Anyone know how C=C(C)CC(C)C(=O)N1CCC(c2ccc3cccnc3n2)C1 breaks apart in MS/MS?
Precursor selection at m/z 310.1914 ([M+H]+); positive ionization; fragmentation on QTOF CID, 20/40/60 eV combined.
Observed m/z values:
83.086/10(C6H11+)  129.045/2(C8H5N2+)  157.076/3(C10H9N2+)  168.069/3(C11H8N2+)  169.076/15(C11H9N2+)  171.092/88(C11H11N2+)  183.092/3(C12H11N2+)  200.119/23(C12H14N3+)  201.117/5  292.180/5(C19H22N3+)  310.192/100(C19H24N3O+)
Ion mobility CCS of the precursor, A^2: 169.2
